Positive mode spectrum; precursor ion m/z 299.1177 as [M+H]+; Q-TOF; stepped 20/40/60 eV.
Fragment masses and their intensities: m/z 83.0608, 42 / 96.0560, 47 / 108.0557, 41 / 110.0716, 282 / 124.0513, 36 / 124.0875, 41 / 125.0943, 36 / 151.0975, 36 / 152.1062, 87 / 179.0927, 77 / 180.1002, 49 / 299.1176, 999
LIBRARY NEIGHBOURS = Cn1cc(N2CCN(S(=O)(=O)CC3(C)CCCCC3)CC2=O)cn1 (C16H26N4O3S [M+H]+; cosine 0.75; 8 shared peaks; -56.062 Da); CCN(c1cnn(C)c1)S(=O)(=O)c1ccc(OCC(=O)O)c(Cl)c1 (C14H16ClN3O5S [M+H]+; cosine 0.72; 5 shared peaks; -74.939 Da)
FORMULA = C12H18N4O3S
SMILES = Cn1cc(N2CCN(S(=O)(=O)C3(C)CC3)CC2=O)cn1
